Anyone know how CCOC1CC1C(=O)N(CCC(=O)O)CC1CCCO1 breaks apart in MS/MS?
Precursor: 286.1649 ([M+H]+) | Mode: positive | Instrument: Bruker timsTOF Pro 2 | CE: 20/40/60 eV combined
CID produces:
# SMALL PEAKS, up to 5%
67.055 [C5H7+]	83.048 [C5H7O+]	96.044 [C5H6NO+]
# MID-SIZE PEAKS, 5 to 30%
70.066 [C4H8N+]	85.029 [C4H5O2+]	85.065 [C5H9O+]	95.050 [C6H7O+]	96.081 [C6H10N+]	156.065 [C7H10NO3+]	156.102 [C8H14NO2+]	222.113 [C12H16NO3+]	268.154 [C14H22NO4+]
# BIG PEAKS, over 30%
114.092 [C6H12NO+]	174.113 [C8H16NO3+]	240.124 [C12H18NO4+]	286.166 [C14H24NO5+]
Collision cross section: 164.3
